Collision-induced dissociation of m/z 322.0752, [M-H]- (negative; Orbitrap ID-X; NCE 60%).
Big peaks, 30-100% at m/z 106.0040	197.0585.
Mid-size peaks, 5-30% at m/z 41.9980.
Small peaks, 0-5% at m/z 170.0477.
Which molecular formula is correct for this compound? C18H14ClN3O. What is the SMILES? Cc1cccc(-c2nc(C#N)c(NCc3ccccc3Cl)o2)c1.
